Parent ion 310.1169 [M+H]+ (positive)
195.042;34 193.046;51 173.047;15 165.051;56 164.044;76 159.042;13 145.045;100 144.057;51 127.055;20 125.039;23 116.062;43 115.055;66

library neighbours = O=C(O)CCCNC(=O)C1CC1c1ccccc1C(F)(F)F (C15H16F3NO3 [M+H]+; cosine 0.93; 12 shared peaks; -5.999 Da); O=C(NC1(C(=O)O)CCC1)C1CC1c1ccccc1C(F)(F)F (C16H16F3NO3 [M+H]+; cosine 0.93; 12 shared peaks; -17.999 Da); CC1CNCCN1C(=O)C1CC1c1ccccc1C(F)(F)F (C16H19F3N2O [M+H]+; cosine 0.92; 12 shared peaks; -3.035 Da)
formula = C15H14F3N3O
precursor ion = C15H15F3N3O+
smiles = Cn1cc(NC(=O)C2CC2c2ccccc2C(F)(F)F)cn1
instrument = Bruker timsTOF Pro 2
collision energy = 60 eV
ccs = 172.4
